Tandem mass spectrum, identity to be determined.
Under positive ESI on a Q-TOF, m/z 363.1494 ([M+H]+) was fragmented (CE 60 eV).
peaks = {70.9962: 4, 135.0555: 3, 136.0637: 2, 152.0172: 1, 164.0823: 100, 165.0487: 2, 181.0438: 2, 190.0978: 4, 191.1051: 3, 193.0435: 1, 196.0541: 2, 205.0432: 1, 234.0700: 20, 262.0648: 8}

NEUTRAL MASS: 362.1413
FORMULA: C17H22N4O3S
RDBE: 9
SMILES: n1c(C)c(C)c(-c2nc(C)c(C(=O)N3CC(C)(OC)C3)s2)c(=O)n1C
